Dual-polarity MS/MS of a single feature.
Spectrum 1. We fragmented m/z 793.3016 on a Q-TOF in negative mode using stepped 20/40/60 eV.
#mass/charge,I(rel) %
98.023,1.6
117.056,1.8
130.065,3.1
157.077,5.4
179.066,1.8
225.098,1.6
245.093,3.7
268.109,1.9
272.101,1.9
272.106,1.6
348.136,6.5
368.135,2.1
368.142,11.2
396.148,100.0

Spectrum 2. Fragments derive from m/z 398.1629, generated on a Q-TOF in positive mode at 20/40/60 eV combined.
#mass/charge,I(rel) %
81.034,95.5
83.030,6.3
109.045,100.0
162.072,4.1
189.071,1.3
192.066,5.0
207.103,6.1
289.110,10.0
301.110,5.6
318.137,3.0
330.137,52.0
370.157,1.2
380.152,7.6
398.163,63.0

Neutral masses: 397.1544 from 793.3016 as [2M-H]-; 397.1556 from 398.1629 as [M+H]+.
Proposed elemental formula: C20H20FN5O3. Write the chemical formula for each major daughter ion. from the [2M-H]- precursor, 396.148 C20H19FN5O3-, 157.077 C10H9N2-. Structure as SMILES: Cc1c(NC(=O)C2CC(=O)N(Cc3ccco3)C2)nnn1Cc1ccccc1F.
